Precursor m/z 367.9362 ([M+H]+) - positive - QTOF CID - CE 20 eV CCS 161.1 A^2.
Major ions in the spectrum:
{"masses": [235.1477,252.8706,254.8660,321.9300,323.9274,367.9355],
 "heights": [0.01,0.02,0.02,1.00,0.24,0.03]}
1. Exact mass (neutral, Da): 366.9281
2. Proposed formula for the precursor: C11H12BrClNO4S+
3. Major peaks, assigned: 321.9300 C10H10BrClNO2S+
4. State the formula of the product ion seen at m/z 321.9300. C10H10BrClNO2S+
5. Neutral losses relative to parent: CH2O2 (formic acid (or H2O + CO)) to 321.9300
6. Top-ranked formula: C11H11BrClNO4S
7. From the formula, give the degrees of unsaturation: 6
8. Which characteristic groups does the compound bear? carboxylic acid, sulfonamide, benzene ring, pyrrolidine, aryl chloride, aryl bromide
9. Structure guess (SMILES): O=C(O)C1CCCN1S(=O)(=O)c1cccc(Br)c1Cl
